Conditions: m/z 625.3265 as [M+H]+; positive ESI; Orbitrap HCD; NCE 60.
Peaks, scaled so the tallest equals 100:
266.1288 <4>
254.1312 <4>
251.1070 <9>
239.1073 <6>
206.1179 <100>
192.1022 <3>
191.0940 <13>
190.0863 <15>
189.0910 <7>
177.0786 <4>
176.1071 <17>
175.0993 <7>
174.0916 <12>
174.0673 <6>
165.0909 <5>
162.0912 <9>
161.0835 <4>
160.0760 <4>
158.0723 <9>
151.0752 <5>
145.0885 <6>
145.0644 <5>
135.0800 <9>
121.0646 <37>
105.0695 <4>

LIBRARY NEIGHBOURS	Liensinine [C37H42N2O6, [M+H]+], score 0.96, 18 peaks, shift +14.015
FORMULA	C38H44N2O6
FRAGMENTS	206.1179 C12H16NO2+, 176.1071 C11H14NO+, 121.0646 C8H9O+
SMILES	COc1ccc(CC2c3cc(Oc4cc(CC5c6cc(OC)c(OC)cc6CCN5C)ccc4O)c(OC)cc3CCN2C)cc1
NAME	Neferine
MAIN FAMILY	Nelumbonaceae
